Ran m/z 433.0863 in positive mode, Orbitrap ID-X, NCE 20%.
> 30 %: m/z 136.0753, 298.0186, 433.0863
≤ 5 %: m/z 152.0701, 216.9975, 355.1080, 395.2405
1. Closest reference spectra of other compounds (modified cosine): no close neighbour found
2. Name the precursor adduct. [M+H]+
3. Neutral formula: C19H21BrN4O3
4. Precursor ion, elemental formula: C19H22BrN4O3+
5. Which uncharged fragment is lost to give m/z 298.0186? C8H9NO
6. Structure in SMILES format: COc1ccc(N2CC(C(=O)N3CC(Cn4cc(Br)cn4)C3)CC2=O)cc1
